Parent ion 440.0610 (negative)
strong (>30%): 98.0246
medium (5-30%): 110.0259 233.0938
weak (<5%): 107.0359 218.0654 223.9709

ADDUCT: [M-H]-
FORMULA: C21H20BrN3O3
FRAGMENTS: 233.0938 C12H13N2O3-, 110.0259 C5H4NO2-, 98.0246 C4H4NO2-
SMILES: COc1ccc(N2CC(C(=O)NCc3cc4cc(Br)ccc4[nH]3)CC2=O)cc1
NAME: N-[(5-bromo-1H-indol-2-yl)methyl]-1-(4-methoxyphenyl)-5-oxopyrrolidine-3-carboxamide
INSTRUMENT: Bruker timsTOF Pro 2
COLLISION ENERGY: 40 eV
CCS: 211.7
